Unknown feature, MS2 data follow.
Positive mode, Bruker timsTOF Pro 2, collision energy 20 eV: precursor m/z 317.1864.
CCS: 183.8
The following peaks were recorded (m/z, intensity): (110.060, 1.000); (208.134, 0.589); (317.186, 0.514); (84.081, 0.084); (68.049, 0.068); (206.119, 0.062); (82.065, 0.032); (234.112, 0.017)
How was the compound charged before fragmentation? [M+H]+. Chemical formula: C18H24N2O3. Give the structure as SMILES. COc1ccc(OC2CCN(Cc3c(C)noc3C)CC2)cc1.
